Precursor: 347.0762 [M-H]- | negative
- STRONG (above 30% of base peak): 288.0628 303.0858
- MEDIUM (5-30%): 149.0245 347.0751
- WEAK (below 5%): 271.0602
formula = C17H16O8
precursor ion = C17H15O8-
class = Benzenoids > Benzene and substituted derivatives > Diphenylethers
groups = carboxylic acid, ester, phenol, methoxy, benzene ring
smiles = c1(Oc2c(O)cc(OC)cc2C(=O)OC)cc(C)cc(O)c1C(=O)O
instrument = Orbitrap ID-X
collision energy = NCE 20%
